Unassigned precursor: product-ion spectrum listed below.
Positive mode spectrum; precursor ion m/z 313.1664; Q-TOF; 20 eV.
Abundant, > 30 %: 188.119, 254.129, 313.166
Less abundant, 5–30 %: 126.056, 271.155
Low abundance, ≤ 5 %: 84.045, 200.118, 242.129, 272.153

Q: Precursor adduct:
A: [M+H]+
Q: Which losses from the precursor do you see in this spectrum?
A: C2H2O (ketene) to 271.155
Q: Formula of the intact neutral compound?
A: C17H20N4O2
Q: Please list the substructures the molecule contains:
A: amide, benzene ring, pyrazole
Q: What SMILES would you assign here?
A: N1(C(C)=O)CC(C(=O)Nc2cc(-c3cc(C)cc(C)c3)n[nH]2)C1
